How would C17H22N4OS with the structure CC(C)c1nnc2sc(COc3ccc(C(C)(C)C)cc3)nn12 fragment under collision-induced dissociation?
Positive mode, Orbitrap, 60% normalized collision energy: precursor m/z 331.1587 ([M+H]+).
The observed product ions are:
155.051 100
182.061 40
140.027 31
70.065 18
167.039 15 C6H7N4S+
